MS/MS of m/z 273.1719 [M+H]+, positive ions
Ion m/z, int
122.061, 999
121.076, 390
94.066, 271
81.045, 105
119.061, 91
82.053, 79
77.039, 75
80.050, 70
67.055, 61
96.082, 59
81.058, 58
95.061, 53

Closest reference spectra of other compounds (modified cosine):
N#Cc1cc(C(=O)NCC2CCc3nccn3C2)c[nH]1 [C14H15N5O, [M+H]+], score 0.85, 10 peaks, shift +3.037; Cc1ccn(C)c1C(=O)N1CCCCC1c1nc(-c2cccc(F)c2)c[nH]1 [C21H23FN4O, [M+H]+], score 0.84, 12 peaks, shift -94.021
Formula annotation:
C15H20N4O
Write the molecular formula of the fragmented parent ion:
C15H21N4O+
Exam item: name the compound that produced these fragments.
N-({5H,6H,7H,8H-imidazo[1,2-a]pyridin-6-yl}methyl)-1,5-dimethyl-1H-pyrrole-2-carboxamide
Structure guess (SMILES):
Cc1ccc(C(=O)NCC2CCc3nccn3C2)n1C
Instrument:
Bruker timsTOF Pro 2
Which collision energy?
60 eV
CCS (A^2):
166.9
